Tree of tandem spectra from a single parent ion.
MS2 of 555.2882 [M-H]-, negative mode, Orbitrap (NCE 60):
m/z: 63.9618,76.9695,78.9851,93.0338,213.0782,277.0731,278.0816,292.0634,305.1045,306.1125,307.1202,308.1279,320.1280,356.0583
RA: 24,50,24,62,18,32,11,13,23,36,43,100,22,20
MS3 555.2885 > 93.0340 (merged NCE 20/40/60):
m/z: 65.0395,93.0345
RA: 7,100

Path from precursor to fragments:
C31H43N2O5S- -(C25H38N2O4S)-> C6H5O-
Q: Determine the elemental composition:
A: C31H44N2O5S
Q: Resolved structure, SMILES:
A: C(C)CCc1oc2ccc(NS(C)(=O)=O)cc2c1C(=O)c1ccc(OCCCN(CCCC)CCCC)cc1
Q: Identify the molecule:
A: Dronedarone
